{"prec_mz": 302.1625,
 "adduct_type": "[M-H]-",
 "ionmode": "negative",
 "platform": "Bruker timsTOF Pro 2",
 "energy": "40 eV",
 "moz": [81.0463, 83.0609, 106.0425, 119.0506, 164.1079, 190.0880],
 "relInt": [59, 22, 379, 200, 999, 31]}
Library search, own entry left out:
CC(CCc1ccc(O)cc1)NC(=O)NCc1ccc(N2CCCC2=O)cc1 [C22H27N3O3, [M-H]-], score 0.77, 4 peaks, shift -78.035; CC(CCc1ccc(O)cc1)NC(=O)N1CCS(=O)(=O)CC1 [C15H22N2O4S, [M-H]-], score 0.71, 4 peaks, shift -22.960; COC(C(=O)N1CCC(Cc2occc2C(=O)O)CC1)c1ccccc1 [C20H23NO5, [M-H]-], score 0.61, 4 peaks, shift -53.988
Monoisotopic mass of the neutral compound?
303.1695
MolecularFormula:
C15H21N5O2
SMILES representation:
CC(CCc1ccc(O)cc1)NC(=O)c1cn(CCN)nn1
